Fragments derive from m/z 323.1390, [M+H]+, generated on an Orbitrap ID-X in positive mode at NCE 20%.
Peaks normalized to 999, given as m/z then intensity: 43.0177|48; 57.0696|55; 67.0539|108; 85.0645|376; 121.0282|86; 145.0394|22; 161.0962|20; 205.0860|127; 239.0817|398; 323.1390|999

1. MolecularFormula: C19H18N2O3
2. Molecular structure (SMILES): N#Cc1ccccc1NC(=O)c1ccc(OCC2CCCO2)cc1
